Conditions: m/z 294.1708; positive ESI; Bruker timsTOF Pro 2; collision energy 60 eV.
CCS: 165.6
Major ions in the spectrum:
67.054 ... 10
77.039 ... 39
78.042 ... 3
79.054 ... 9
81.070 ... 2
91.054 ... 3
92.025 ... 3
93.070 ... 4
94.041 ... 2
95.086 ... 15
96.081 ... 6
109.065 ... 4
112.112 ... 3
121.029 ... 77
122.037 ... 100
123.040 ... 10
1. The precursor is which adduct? [M+H]+
2. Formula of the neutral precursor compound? C16H23NO4
3. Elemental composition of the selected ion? C16H24NO4+
4. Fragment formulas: 122.037 C7H6O2+, 121.029 C7H5O2+, 95.086 C7H11+, 77.039 C6H5+, 67.054 C5H7+
5. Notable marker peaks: 77.039 = phenyl
6. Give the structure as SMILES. COc1ccccc1OCC(=O)NC1CCCC1(C)CO
